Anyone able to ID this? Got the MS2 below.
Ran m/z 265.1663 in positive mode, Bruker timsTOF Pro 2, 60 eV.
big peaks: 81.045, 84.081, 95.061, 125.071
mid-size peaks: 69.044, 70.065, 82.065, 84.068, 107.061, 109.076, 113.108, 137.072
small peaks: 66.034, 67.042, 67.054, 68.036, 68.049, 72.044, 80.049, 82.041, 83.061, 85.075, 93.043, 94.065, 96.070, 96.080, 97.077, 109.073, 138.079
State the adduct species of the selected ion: [M+H]+. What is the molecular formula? C13H20N4O2. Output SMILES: CCC1C(=O)NCCN1Cc1cnc2n1CCOC2.
